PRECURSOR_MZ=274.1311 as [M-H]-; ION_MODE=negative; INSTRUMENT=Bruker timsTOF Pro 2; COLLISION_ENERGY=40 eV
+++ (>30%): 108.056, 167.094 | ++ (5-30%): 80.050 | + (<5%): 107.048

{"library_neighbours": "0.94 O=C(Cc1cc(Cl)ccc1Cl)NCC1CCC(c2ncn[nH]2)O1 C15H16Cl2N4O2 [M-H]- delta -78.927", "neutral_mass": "275.1382", "candidate_formulas": "C13H17N5O2 (+0.6 ppm), C10H21ClF3N3 (+2.8 ppm), C8H17F4N5O (+5.3 ppm), C12H21NO6 (+5.4 ppm), C12H22ClN3O2 (-6.1 ppm); 12 CHNOPSFCl formulas within 10 ppm", "formula": "C13H17N5O2", "fragments": "167.094 C7H11N4O-, 108.056 C5H6N3-, 80.050 C5H6N-", "smiles": "Cc1[nH]ccc1C(=O)NCC1CCC(c2ncn[nH]2)O1"}
